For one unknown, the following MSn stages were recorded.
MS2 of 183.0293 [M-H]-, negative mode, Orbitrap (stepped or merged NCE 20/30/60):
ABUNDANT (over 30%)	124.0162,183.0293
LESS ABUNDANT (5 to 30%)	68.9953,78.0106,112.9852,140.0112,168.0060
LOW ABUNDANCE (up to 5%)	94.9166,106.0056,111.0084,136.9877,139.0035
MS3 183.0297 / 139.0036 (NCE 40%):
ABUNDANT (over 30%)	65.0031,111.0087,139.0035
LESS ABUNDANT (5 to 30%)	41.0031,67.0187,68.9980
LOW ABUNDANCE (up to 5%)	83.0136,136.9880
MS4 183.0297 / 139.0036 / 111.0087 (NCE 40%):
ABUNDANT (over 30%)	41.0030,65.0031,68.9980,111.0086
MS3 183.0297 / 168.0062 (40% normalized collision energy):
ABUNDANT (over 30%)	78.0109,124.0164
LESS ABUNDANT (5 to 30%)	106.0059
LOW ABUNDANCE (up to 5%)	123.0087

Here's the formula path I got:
C8H7O5-, minus C2H4O gives C6H3O4-, minus CO gives C5H3O3-
C8H7O5-, minus CH3 gives C7H4O5-
FORMULA: C8H8O5
CLASS: Benzenoids > Benzene and substituted derivatives > Benzoic acids and derivatives
NP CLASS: Shikimates and Phenylpropanoids / Phenolic acids (C6-C1) / Simple phenolic acids
SMILES: COC(=O)c1cc(O)c(O)c(O)c1
NAME: Methyl gallate
